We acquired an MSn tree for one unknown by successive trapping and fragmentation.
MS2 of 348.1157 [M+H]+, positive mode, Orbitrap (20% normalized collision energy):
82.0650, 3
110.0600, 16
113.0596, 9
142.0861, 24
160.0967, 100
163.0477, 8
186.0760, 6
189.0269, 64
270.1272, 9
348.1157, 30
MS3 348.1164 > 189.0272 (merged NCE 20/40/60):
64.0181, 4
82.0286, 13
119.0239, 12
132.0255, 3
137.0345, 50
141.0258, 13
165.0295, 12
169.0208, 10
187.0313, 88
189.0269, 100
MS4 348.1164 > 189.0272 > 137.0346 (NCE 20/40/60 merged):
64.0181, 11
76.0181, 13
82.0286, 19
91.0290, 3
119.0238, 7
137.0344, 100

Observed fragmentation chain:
C14H17F3N3O4+ -(C7H13NO3)-> C7H4F3N2O+
Question: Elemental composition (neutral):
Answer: C14H16F3N3O4
Question: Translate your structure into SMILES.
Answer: COCC1(C(=O)O)CCN(C(=O)Nc2ccc(C(F)(F)F)nc2)C1
